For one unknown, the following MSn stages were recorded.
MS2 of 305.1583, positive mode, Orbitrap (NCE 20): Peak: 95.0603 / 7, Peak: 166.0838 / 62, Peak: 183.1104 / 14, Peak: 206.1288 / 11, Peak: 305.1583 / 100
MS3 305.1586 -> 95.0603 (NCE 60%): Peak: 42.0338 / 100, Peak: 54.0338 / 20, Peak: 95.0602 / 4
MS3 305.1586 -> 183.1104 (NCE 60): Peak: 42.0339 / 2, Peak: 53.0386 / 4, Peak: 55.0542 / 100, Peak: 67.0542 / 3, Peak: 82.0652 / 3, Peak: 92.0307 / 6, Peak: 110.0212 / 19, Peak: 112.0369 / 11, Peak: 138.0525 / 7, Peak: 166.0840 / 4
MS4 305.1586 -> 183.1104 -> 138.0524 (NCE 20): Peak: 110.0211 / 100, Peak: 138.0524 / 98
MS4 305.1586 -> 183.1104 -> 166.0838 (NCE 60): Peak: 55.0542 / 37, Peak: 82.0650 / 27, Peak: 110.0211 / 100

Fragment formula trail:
C13H20F3N4O+ -(C8H13F3N2O)-> C5H7N2+
C13H20F3N4O+ -(C6H6N2O)-> C7H14F3N2+ -(C2H7N)-> C5H7F3N+
C13H20F3N4O+ -(C6H6N2O)-> C7H14F3N2+ -(H3N)-> C7H11F3N+
ADDUCT	[M+H]+
FORMULA	C13H19F3N4O
NAME	2-(1-methyl-1H-pyrazol-4-yl)-N-[1-(2,2,2-trifluoroethyl)piperidin-4-yl]acetamide
SMILES	C(N1CCC(NC(=O)Cc2cnn(C)c2)CC1)C(F)(F)F
